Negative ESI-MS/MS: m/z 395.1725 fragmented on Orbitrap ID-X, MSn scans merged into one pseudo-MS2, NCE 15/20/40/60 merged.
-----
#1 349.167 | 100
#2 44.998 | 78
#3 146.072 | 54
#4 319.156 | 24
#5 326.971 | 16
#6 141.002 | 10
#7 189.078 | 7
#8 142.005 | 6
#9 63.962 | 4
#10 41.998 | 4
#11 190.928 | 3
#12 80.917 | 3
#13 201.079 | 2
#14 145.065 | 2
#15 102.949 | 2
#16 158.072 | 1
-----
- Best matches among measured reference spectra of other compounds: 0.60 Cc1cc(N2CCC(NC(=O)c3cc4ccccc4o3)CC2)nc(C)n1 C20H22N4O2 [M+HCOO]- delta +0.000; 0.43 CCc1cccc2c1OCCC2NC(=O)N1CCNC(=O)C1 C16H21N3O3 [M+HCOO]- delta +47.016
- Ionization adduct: [M+HCOO]-
- Candidate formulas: C20H22N4O2 (+0.1 ppm), C12H24ClFN8O (-0.8 ppm), C13H22N10S (-1.9 ppm), C9H25ClF2N8O2 (-4.0 ppm), C17H28F2O3S (+4.5 ppm); 23 CHNOPSFCl formulas within 5 ppm
- what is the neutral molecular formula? C20H22N4O2
- Neutral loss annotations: CH2O2 (formic acid from the adduct) to 349.167
- Key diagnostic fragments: 41.998 = cyanate
- Predicted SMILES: Cc1cc(C(=O)N2CCC(CO)(c3ccccc3)C2)c2c(C)[nH]nc2n1
